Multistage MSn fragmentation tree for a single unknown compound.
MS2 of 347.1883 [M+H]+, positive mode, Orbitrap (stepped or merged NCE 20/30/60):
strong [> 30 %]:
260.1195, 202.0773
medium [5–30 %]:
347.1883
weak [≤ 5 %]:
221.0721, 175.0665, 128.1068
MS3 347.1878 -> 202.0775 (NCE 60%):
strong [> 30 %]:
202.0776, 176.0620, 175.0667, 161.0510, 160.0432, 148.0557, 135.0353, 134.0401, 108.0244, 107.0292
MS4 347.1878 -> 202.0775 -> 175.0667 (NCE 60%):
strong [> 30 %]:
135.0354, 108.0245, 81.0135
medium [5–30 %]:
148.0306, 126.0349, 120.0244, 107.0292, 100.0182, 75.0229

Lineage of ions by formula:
C18H24FN4O2+ -(C7H15NO2)-> C11H9FN3+ -(CHN)-> C10H8FN2+
What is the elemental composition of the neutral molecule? C18H23FN4O2. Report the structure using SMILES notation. Cc1nc2cc(F)cc(C(=O)NC(C)CN3CCOCC3)c2nc1C.
